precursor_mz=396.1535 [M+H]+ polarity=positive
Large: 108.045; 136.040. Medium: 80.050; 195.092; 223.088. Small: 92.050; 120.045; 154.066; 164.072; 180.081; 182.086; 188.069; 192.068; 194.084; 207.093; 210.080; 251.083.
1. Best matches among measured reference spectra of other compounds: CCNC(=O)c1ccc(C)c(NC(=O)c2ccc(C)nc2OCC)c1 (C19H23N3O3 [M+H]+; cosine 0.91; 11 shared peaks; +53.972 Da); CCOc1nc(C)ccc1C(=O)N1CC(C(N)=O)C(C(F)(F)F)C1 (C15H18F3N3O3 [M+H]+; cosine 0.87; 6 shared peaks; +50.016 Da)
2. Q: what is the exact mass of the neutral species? 395.1457
3. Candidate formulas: C19H20F3N3O3 (+1.4 ppm), C14H24ClF2N7S (-2.1 ppm), C18H31Cl2NO2S (+2.4 ppm), C9H24F3N9OS2 (-8.9 ppm); 126 CHNOPSFCl formulas within 10 ppm
4. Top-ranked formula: C19H20F3N3O3
5. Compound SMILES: CCOc1nc(C)ccc1C(=O)Nc1cc(C(=O)NCC(F)(F)F)ccc1C
6. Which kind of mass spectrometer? Bruker timsTOF Pro 2
7. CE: 60 eV
8. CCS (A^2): 201.2
